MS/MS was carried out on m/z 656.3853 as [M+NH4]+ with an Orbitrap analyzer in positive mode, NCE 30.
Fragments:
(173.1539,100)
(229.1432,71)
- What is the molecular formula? C30H54O14
- From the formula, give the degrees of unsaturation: 4
- What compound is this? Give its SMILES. CCC(C)C(O)C(=O)OC(C(=O)OC(C(=O)OC(C(=O)OCC(O)C(O)C(O)C(O)CO)C(C)CC)C(C)CC)C(C)CC
